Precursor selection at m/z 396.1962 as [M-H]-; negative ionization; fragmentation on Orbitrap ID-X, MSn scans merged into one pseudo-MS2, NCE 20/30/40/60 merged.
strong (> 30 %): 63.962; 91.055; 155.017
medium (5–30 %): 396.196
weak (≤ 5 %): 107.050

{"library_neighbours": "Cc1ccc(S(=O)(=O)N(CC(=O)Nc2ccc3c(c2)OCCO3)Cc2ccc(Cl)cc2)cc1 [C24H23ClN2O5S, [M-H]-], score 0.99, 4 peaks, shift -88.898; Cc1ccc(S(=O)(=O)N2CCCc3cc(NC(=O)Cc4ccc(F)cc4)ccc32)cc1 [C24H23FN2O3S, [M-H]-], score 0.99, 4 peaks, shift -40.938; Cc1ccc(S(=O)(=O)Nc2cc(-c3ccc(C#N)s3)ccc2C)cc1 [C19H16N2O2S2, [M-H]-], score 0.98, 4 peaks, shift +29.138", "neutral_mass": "397.2035", "candidate_formulas": "C19H31N3O4S (-0.1 ppm), C20H32FN3S2 (+3.3 ppm), C21H33Cl2N3 (-4.2 ppm); 38 CHNOPSFCl formulas within 5 ppm", "formula": "C19H31N3O4S", "fragments": "155.017 C7H7O2S-, 107.050 C7H7O-, 91.055 C7H7-, 63.962 O2S-", "smiles": "Cc1ccc(S(=O)(=O)NC(C(=O)NCC2(C)CCN(C)CC2)C(C)O)cc1"}
